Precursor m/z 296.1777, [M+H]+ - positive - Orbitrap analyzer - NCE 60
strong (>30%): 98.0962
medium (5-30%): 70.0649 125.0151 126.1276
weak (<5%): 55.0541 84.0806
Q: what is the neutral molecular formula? C17H26ClNO
Inferred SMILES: c1cc(Cl)ccc1CCCOCCCN1CCCCC1
Structure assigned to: Pitolisant
